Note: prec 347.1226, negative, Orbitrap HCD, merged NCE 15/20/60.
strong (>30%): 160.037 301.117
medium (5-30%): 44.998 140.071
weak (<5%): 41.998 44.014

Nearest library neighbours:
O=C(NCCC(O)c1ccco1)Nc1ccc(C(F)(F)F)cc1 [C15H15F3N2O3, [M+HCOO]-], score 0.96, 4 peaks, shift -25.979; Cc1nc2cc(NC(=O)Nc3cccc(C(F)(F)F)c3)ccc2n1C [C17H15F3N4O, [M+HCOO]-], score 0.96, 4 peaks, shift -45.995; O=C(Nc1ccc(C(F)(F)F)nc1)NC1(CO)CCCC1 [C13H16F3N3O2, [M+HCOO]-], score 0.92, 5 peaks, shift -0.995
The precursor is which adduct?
[M+HCOO]-
Formula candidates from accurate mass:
C14H17F3N2O2 (+0.6 ppm), C12H14N8O2 (+1.4 ppm), C7H17F3N8S (-1.7 ppm), C9H15FN8O3 (-2.4 ppm), C12H22N4OS2 (+3.0 ppm); 21 CHNOPSFCl formulas within 5 ppm
Suggest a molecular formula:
C14H17F3N2O2
Product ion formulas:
301.117 C14H16F3N2O2-; 140.071 C7H10NO2-
Detected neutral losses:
CH2O2 (formic acid from the adduct) to 301.117
Fingerprint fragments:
41.998 = cyanate
SMILES:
O=C(NCCC(O)C1CC1)Nc1cccc(C(F)(F)F)c1
